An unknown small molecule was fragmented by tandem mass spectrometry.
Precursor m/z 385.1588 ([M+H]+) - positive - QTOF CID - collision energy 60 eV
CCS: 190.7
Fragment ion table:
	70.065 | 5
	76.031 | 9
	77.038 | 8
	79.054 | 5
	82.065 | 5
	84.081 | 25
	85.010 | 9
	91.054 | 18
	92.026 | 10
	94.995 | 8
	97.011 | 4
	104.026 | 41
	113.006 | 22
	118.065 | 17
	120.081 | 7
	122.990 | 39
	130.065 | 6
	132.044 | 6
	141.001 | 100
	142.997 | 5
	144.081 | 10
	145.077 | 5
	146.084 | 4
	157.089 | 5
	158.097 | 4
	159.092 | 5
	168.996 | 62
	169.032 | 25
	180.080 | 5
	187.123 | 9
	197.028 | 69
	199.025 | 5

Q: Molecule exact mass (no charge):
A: 384.1508
Q: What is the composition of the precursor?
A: C21H25N2O3S+
Q: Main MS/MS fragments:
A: 197.028 C9H9O3S+, 168.996 C7H5O3S+, 141.001 C6H5O2S+, 122.990 C6H3OS+, 104.026 C7H4O+
Q: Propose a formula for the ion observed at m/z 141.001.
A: C6H5O2S+
Q: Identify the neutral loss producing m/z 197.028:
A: C12H16N2
Q: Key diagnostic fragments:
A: 91.054 = benzyl/tropylium
Q: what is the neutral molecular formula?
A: C21H24N2O3S
Q: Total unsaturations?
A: 11
Q: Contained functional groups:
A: amide; sulfone; tertiary amine; benzene ring; pyrrolidine
Q: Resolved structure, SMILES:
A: CCS(=O)(=O)c1cccc(C(=O)N2CC3CCCN3Cc3ccccc32)c1
